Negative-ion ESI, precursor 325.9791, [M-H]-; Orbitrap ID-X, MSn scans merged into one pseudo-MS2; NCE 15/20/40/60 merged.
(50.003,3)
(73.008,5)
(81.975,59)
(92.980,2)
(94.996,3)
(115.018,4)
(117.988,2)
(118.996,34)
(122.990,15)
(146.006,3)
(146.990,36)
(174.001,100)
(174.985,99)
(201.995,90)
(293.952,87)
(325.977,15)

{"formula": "C12H9NO6S2", "neutral_losses": "CH4O (methanol) to 293.952", "rdbe": "9", "groups": "ester, methoxy, sulfonamide, furan, thiophene", "smiles": "COC(=O)C1=C(O)c2sc(-c3ccco3)cc2S(=O)(=O)N1"}
